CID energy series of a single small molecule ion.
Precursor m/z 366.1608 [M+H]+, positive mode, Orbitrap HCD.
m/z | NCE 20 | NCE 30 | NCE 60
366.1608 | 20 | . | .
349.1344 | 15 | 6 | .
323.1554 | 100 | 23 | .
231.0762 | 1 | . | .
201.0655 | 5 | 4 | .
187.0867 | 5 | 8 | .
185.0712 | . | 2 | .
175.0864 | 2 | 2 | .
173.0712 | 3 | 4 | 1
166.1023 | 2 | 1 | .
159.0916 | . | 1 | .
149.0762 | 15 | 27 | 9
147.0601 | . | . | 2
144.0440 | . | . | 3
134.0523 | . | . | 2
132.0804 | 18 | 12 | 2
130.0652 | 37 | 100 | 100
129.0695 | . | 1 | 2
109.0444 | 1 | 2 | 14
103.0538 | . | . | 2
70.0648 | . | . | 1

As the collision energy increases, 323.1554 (C20H20FN2O+) gives way to 130.0652 (C9H8N+) as the dominant ion.
Fragments	349.1344 C21H18FN2O2+, 323.1554 C20H20FN2O+, 149.0762 C10H10F+, 132.0804 C9H10N+, 130.0652 C9H8N+, 109.0444 C7H6F+
Formula	C21H20FN3O2
Smiles	NC(=O)c1cn(CC(=O)N2CCCC2c2ccc(F)cc2)c2ccccc12
